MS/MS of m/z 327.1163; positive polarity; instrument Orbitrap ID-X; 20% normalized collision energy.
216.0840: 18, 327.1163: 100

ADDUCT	[M+H]+
FORMULA	C18H18N2O2S
GROUPS	amide; benzene ring; furan; thiazole
SMILES	Cc1cccc(-c2nc(C)c(CCNC(=O)c3ccco3)s2)c1
